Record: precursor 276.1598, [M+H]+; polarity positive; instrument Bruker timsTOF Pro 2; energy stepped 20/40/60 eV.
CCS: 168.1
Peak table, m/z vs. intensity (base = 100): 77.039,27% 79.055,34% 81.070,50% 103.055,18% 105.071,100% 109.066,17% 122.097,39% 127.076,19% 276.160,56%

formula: C16H21NO3
name: (1r,4r)-4-[(2-phenylethyl)carbamoyl]cyclohexane-1-carboxylic acid
smiles: C(=O)(O)C1CCC(C(=O)NCCc2ccccc2)CC1
